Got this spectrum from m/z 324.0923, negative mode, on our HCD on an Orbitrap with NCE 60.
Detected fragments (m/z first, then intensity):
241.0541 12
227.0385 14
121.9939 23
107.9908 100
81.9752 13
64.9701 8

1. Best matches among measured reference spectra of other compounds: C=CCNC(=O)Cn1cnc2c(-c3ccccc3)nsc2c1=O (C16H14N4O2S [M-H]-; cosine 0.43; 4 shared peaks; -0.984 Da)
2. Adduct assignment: [M-H]-
3. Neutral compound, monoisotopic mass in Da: 325.0997
4. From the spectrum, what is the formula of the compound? C16H15N5OS
5. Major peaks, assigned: 241.0541 C12H9N4S-
6. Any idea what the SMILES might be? O=C(CNc1nc(-c2ccccn2)nc2sccc12)NC1CC1
